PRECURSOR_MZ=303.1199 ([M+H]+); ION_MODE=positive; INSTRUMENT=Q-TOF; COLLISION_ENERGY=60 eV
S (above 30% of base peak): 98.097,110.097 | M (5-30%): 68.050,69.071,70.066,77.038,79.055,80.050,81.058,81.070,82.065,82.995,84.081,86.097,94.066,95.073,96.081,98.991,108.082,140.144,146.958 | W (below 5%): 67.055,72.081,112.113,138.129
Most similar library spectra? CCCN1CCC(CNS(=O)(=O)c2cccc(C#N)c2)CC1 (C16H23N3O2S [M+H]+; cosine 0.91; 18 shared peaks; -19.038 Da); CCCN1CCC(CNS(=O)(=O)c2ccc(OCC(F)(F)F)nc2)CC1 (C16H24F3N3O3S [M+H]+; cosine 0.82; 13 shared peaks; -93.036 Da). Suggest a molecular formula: C13H22N2O2S2. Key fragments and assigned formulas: 146.958 C4H3O2S2+; 140.144 C9H18N+; 110.097 C7H12N+; 98.097 C6H12N+; 96.081 C6H10N+; 95.073 C6H9N+; 94.066 C6H8N+; 82.065 C5H8N+. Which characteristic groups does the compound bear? tertiary amine, sulfonamide, piperidine, thiophene. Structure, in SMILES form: C1CN(CCC)CCC1CNS(=O)(=O)c1cccs1. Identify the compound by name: N-[(1-propylpiperidin-4-yl)methyl]thiophene-2-sulfonamide.
